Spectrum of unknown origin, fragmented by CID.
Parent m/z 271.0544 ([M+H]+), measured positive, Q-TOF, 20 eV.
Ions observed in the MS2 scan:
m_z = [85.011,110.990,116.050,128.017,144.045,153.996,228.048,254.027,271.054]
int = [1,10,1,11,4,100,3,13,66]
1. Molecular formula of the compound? C14H10N2O2S
2. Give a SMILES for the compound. s1c(C(N)=O)ccc1C(=O)Nc1cccc(C#C)c1
